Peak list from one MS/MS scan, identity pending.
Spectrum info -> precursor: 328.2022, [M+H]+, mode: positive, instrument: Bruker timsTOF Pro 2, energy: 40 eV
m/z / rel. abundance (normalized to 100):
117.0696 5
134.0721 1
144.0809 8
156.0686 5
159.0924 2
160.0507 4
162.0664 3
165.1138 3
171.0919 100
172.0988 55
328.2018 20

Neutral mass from [M+H]+: 328.2022 - 1.0073 = 327.1949 Da.
Searched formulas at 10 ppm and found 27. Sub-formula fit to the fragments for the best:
C19H25N3O2 +0.8 ppm, 100%
C9H23F2N9O2 +2.0 ppm, 63%
C17H30NO3P -4.3 ppm, 66%
C15H21N9 +9.0 ppm, 96%
Result: C19H25N3O2 explains the most MS/MS signal at +0.8 ppm, RDBE 9.
Annotated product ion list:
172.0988 C11H12N2+, loss of C8H14NO2
171.0919 C11H11N2+, loss of C8H15NO2
156.0686 C10H8N2+, loss of C9H18NO2
144.0809 C10H10N+, loss of C9H16N2O2
117.0696 C9H9+, loss of C10H17N3O2
Best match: 4-{[4-(1H-imidazol-1-yl)-2-methylphenyl]methyl}-2-(oxolan-2-yl)morpholine (C19H25N3O2), SMILES Cc1cc(-n2ccnc2)ccc1CN1CCOC(C2CCCO2)C1
Stereochemistry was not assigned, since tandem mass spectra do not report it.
